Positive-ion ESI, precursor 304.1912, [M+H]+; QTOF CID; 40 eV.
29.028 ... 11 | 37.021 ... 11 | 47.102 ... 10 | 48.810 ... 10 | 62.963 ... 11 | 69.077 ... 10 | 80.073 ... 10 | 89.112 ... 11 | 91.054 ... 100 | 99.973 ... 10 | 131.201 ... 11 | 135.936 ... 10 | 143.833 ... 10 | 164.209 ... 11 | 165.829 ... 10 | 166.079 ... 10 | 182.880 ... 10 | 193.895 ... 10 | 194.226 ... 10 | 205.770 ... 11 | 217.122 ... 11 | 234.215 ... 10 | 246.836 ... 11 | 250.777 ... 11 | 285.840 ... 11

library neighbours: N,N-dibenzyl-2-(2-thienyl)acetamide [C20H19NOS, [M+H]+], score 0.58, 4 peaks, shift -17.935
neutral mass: 303.1834
candidate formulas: C18H25NO3 (+1.6 ppm), C12H26N5O2P (+5.0 ppm), C13H25F4NO2 (+5.9 ppm), C15H29NO3S (-9.5 ppm); 12 CHNOPSFCl formulas within 10 ppm
formula: C18H25NO3
smiles: COc1cccc2cc(C(C)NC3CCC(CO)CC3)oc12
